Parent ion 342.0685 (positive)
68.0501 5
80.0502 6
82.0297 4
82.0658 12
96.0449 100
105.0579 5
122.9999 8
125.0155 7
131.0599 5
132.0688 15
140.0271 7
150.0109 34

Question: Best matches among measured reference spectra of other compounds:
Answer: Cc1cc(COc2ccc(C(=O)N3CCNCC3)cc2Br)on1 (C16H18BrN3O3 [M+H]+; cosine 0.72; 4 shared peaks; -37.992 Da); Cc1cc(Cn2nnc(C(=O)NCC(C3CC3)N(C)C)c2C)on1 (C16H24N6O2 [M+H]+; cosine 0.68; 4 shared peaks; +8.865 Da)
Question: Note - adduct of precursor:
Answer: [M+H]+
Question: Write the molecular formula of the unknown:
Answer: C14H16ClN3O3S
Question: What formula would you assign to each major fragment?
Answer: 132.0688 C8H8N2+, 122.9999 C7H4Cl+, 82.0658 C5H8N+
Question: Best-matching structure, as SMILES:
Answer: Cc1ccc(Cl)cc1-c1noc(CC2CNCCS2(=O)=O)n1
Question: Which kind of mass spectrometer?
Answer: Bruker timsTOF Pro 2
Question: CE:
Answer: 60 eV
Question: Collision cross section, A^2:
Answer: 176.2
